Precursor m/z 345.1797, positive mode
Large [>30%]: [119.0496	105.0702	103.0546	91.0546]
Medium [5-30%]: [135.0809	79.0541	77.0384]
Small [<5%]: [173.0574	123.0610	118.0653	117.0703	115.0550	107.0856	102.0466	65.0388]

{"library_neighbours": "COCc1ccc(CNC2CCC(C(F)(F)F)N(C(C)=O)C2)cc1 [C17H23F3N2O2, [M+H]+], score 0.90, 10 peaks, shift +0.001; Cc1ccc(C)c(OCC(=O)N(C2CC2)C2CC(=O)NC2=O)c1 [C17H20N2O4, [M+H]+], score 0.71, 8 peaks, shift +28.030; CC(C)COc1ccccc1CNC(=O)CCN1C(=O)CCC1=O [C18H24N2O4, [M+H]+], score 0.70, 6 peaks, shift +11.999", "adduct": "[M+H]+", "candidate_formulas": "C20H25FN2S (+0.5 ppm), C16H28ClF3O2 (-1.7 ppm), C18H27F2O2P (+2.2 ppm), C17H23F3N2O2 (+3.7 ppm), C14H24N4O6 (+8.2 ppm); 47 CHNOPSFCl formulas within 10 ppm", "formula": "C17H23F3N2O2", "fragments": "135.0809 C9H11O+, 119.0496 C8H7O+, 107.0856 C8H11+, 105.0702 C8H9+, 103.0546 C8H7+, 91.0546 C7H7+, 79.0541 C6H7+, 77.0384 C6H5+", "diagnostic_ions": "91.0546 = benzyl/tropylium, 77.0384 = phenyl", "smiles": "COCc1ccc(CN2CC(NC(C)=O)CCC2C(F)(F)F)cc1", "instrument": "Bruker timsTOF Pro 2", "collision_energy": "60 eV", "ccs": "175.0"}
